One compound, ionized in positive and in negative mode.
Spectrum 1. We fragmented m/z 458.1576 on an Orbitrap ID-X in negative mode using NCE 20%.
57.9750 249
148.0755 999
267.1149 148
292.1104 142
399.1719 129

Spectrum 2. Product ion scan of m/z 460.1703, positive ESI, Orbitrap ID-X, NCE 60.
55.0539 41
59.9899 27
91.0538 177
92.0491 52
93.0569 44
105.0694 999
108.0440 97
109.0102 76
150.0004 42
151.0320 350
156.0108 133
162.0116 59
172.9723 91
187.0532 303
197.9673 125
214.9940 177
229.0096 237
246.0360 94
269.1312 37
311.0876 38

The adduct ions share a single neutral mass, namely 459.1649 from 458.1576 as [M-H]-, 459.1630 from 460.1703 as [M+H]+.
Predicted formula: C23H29N3O3S2
Elucidated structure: CN(C1CCCCC1)S(=O)(=O)c1ccc(NC(=S)NC(=O)CCc2ccccc2)cc1
Title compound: N-({4-[cyclohexyl(methyl)sulfamoyl]phenyl}carbamothioyl)-3-phenylpropanamide
